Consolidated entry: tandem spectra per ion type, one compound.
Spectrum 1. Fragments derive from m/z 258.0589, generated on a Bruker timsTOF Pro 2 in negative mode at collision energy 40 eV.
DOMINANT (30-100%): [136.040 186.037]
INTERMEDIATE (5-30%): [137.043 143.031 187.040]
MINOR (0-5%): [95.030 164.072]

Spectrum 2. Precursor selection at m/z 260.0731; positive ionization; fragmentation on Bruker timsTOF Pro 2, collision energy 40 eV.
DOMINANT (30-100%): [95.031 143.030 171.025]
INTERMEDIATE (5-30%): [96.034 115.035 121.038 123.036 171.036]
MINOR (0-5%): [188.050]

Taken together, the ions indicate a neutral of 259.0662 from 258.0589 as [M-H]-; 259.0658 from 260.0731 as [M+H]+.
{"formula": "C11H11F2NO4", "fragments": "from the [M+H]+ precursor, 171.025 C8H5F2O2+; 143.030 C7H5F2O+; 115.035 C6H5F2+", "name": "3-{[3-(difluoromethoxy)phenyl]formamido}propanoic acid", "smiles": "O=C(O)CCNC(=O)c1cccc(OC(F)F)c1"}
